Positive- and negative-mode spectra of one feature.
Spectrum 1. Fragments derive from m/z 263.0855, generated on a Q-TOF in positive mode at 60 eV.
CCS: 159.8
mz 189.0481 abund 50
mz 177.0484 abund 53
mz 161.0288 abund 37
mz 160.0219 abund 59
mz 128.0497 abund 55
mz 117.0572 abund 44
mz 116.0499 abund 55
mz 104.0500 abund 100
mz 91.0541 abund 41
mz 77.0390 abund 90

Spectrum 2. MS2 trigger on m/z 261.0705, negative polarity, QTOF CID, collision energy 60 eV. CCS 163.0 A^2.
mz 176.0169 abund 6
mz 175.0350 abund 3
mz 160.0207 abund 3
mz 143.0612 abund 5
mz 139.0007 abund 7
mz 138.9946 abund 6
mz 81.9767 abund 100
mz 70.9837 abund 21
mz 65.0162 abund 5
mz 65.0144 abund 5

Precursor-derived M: 262.0782 from 263.0855 as [M+H]+, 262.0778 from 261.0705 as [M-H]-.
- Write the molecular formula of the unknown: C13H14N2O2S
- Determine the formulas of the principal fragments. from the [M+H]+ precursor, 189.0481 C10H9N2S+, 177.0484 C9H9N2S+, 161.0288 C9H7NS+, 160.0219 C9H6NS+, 77.0390 C6H5+
- Please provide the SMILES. CCOCC(=O)Nc1cc(-c2ccccc2)ns1
- Common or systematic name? 2-ethoxy-N-(3-phenyl-1,2-thiazol-5-yl)acetamide
